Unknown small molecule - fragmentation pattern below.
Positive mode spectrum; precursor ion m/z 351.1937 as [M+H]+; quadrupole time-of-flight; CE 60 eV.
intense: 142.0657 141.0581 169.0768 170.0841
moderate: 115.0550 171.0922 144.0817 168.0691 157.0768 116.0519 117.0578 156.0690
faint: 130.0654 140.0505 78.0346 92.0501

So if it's [M+H]+, the molecule itself is 351.1937 - 1.0073 = 350.1864 Da.
Candidates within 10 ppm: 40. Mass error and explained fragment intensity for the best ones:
C16H23FN6O2 -0.7 ppm, 98%
C17H27N4O2P -2.1 ppm, 98%
C19H22N6O +2.6 ppm, 98%
Equal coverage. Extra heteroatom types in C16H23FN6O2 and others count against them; C19H22N6O stands (+2.6 ppm, RDBE 12).
Major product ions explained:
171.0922 C11H11N2+, loss of C8H12N4O
170.0841 C11H10N2+, loss of C8H13N4O
169.0768 C11H9N2+, loss of C8H14N4O
168.0691 C11H8N2+, loss of C8H15N4O
157.0768 C10H9N2+, loss of C9H14N4O
117.0578 C8H7N+, loss of C11H16N5O
116.0519 C8H6N+, loss of C11H17N5O
Fragmentation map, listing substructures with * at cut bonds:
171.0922 *Cc1ccc(-c2ccccn2)nc1
170.0841 *Cc1ccc(-c2ccccn2)nc1
169.0768 *Cc1ccc(-c2ccccn2)nc1
168.0691 *Cc1ccc(-c2ccccn2)nc1
Conclusion: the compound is n1cc(CN2CC(OC)C(c3cn(C)nn3)C2)ccc1-c1ccccn1, formula C19H22N6O.
